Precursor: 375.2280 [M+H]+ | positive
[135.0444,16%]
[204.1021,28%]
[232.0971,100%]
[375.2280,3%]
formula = C21H30N2O4
fragments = 232.0971 C13H14NO3+, 204.1021 C12H14NO2+, 135.0444 C8H7O2+
smiles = COc1ccc(C(=O)N2CCCC2C(=O)NCC2CCOC2C(C)C)cc1
instrument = Orbitrap ID-X
collision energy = 15% (normalized)
